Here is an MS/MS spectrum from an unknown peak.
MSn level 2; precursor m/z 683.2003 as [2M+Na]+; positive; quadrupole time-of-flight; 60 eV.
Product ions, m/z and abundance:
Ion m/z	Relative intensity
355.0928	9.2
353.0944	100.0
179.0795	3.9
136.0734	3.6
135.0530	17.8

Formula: C14H19FN2O4S
Can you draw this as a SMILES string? COCC1(C(N)=O)CCCN1S(=O)(=O)c1ccc(C)cc1F
What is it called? 1-(2-fluoro-4-methylbenzenesulfonyl)-2-(methoxymethyl)pyrrolidine-2-carboxamide
